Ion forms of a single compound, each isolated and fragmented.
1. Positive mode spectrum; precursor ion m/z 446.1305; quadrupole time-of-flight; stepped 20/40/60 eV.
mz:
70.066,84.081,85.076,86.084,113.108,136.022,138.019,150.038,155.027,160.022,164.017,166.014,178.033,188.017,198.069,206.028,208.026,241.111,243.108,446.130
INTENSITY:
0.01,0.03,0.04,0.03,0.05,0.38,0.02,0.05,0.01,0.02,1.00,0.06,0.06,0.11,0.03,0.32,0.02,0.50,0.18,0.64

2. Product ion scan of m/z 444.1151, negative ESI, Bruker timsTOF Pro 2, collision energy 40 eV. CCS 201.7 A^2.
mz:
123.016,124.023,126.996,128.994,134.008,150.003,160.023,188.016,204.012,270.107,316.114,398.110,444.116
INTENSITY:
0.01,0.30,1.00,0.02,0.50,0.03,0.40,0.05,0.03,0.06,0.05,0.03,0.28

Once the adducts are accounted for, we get 445.1232 from 446.1305 as [M+H]+; 445.1224 from 444.1151 as [M-H]-.
1. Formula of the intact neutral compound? C22H24ClN3O3S
2. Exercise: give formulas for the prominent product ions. from the [M-H]- precursor, 270.107 C15H16N3S-; 160.023 C9H6NS-; 134.008 C7H4NS-; 126.996 C6H4ClO-; 124.023 C6H6NS-
3. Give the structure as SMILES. O=C1Nc2ccccc2SC1CC(=O)N1CCN(CCOc2ccccc2Cl)CC1
4. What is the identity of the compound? 2-(2-{4-[2-(2-chlorophenoxy)ethyl]piperazin-1-yl}-2-oxoethyl)-3,4-dihydro-2H-1,4-benzothiazin-3-one
